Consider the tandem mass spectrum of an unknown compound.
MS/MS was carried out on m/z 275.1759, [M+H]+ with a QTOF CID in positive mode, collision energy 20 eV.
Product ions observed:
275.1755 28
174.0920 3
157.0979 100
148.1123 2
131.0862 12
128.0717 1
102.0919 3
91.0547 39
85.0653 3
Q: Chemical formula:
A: C16H22N2O2
Q: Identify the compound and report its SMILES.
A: CC1CN(C(=O)NC2CCCOC2)C1c1ccccc1
